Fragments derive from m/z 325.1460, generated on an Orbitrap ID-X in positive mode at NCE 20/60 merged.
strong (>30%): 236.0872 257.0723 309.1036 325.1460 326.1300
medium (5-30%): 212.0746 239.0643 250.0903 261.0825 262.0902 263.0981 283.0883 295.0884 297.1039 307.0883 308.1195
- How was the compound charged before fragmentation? [M+H]+
- Which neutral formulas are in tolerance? C18H17FN4O (+0.3 ppm), C8H15F3N10O (+1.5 ppm), C10H24N6O2S2 (-4.6 ppm); 21 CHNOPSFCl formulas within 5 ppm
- what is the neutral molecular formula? C18H17FN4O
- What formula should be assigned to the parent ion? C18H18FN4O+
- Substructures: amide; secondary amine; benzene ring; pyrrolidine; imidazole; aryl fluoride
- Enter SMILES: NC(=O)c1cccc2[nH]c(-c3ccc(C4CCCN4)cc3F)nc12
